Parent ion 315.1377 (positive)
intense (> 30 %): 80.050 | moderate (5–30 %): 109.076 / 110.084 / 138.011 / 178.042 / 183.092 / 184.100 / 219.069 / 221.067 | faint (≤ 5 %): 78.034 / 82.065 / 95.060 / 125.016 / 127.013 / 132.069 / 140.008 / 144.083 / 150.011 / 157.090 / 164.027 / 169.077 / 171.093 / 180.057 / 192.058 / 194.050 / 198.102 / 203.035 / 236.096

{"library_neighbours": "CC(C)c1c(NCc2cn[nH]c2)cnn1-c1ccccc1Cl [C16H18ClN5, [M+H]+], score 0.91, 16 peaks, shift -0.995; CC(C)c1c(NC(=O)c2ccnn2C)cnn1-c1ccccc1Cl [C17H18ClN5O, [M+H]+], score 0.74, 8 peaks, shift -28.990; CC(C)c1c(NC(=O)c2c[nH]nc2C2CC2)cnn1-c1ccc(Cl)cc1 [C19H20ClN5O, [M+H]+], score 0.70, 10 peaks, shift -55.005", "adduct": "[M+H]+", "formula": "C17H19ClN4", "precursor_ion": "C17H20ClN4+", "diagnostic_ions": "125.016 = chlorobenzyl", "rdbe": "10", "name": "1-(2-chlorophenyl)-5-(propan-2-yl)-N-[(1H-pyrrol-3-yl)methyl]-1H-pyrazol-4-amine", "smiles": "CC(C)c1c(NCc2cc[nH]c2)cnn1-c1ccccc1Cl", "instrument": "Bruker timsTOF Pro 2", "collision_energy": "40 eV", "ccs": "173.7"}
